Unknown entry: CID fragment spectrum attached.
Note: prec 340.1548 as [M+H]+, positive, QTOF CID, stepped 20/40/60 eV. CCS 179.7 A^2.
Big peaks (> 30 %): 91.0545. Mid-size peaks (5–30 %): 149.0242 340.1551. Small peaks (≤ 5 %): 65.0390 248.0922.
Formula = C20H21NO4
Name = 4-{3-[(benzyloxy)methyl]pyrrolidine-1-carbonyl}benzoic acid
Smiles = O=C(O)c1ccc(C(=O)N2CCC(COCc3ccccc3)C2)cc1
